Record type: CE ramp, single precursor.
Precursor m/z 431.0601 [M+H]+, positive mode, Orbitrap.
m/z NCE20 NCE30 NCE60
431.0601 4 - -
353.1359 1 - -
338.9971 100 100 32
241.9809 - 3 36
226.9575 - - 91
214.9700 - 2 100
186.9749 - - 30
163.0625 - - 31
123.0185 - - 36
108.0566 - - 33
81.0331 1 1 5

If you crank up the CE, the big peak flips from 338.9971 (C13H12BrN2O4+) to 214.9700 (C8H8BrO2+).
formula	C20H19BrN2O4
smiles	COc1cc(OC)c(C=NN2C(=O)C3C(C2=O)C2C=CC3C23CC3)cc1Br
